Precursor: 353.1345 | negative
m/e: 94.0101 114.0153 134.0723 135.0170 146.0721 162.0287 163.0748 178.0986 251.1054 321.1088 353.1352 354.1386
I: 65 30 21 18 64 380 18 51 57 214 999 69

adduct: [M-H]-
formula: C15H17F3N6O
fragments: 321.1088 C14H12F3N6-, 178.0986 C9H12N3O-, 162.0287 C5H3F3N3-, 146.0721 C8H8N3-
neutral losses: CH4O (methanol) to 321.1088
groups: methoxy, pyrrolidine, trifluoromethyl
smiles: COC1CC(c2nc(C3CC3)n[nH]2)N(c2ccc(C(F)(F)F)nn2)C1
name: 3-[(2S,4R)-2-(3-cyclopropyl-1H-1,2,4-triazol-5-yl)-4-methoxypyrrolidin-1-yl]-6-(trifluoromethyl)pyridazine
instrument: Bruker timsTOF Pro 2
collision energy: stepped 20/40/60 eV
ccs: 182.4
